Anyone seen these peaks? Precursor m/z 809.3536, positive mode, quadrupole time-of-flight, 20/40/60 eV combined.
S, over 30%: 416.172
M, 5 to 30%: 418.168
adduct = [2M+Na]+
formula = C20H28ClN3O3
